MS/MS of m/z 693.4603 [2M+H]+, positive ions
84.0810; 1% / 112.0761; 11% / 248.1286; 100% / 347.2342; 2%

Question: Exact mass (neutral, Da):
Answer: 346.2256
Question: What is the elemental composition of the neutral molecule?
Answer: C20H30N2O3
Question: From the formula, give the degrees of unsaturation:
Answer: 7
Question: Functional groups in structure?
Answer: amide, methoxy, secondary amine, benzene ring, pyrrolidine
Question: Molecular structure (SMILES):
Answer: COc1cc(CNC2CCCCC2)ccc1OCC(=O)N1CCCC1
Question: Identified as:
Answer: 2-{4-[(cyclohexylamino)methyl]-2-methoxyphenoxy}-1-(pyrrolidin-1-yl)ethan-1-one
Question: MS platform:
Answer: Bruker timsTOF Pro 2
Question: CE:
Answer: 40 eV
Question: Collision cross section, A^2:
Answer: 269.6
